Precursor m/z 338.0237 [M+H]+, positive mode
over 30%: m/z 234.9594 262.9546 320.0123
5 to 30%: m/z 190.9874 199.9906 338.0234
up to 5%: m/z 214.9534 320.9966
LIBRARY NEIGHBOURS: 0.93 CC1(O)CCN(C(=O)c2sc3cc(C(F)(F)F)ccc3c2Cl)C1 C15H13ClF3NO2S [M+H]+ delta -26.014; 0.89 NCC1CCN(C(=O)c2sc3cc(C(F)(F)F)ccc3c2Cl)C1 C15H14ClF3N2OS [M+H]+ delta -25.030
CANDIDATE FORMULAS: C13H11ClF3NO2S (+3.9 ppm), C17H8FN3S2 (+6.1 ppm), C17H8NO5P (+7.2 ppm); 99 CHNOPSFCl formulas within 10 ppm
FORMULA: C13H11ClF3NO2S
FRAGMENTS: 320.0123 C13H10ClF3NOS+, 262.9546 C10H3ClF3OS+, 234.9594 C9H3ClF3S+
SMILES: O=C(NCCCO)c1sc2cc(C(F)(F)F)ccc2c1Cl
INSTRUMENT: Bruker timsTOF Pro 2
COLLISION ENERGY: stepped 20/40/60 eV
